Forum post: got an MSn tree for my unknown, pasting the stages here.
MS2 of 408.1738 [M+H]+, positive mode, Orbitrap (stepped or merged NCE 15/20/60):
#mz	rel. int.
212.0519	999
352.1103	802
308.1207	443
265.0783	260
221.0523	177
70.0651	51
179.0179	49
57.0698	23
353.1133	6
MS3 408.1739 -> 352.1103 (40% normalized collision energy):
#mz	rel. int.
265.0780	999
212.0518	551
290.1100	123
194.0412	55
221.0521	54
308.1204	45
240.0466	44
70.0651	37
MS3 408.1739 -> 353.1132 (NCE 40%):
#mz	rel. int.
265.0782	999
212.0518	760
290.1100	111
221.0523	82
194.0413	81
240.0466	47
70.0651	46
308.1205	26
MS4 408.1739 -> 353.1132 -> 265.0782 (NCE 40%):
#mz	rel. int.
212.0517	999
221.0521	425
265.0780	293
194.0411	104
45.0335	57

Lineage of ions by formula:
C20H24F2N3O4+ -(C4H8)-> C16H16F2N3O4+
Write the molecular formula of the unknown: C20H23F2N3O4. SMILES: COc1cc(C(=O)N2CCN(C(=O)OC(C)(C)C)CC2)nc2c(F)cc(F)cc12.
